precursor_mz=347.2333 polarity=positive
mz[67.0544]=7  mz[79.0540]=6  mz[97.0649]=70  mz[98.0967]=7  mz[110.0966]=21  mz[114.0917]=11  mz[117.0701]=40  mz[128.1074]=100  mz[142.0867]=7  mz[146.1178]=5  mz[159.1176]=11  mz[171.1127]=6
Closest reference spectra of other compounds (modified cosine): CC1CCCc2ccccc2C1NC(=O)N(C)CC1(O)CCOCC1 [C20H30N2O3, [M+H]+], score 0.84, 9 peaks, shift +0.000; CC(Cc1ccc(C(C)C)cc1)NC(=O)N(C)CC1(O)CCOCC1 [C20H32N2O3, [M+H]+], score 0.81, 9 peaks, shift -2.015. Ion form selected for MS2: [M+H]+. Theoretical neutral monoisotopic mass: 346.2256. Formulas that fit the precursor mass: C20H30N2O3 (+1.1 ppm), C18H32F2N2S (+1.7 ppm), C13H27FN8O2 (+5.6 ppm); 18 CHNOPSFCl formulas within 10 ppm. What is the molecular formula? C20H30N2O3. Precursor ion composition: C20H31N2O3+. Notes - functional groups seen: alcohol; urea; benzene ring. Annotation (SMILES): CN(CC1(O)CCOCC1)C(=O)NCC1(C)CCCc2ccccc21. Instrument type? Bruker timsTOF Pro 2. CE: 40 eV. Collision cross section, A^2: 184.5.
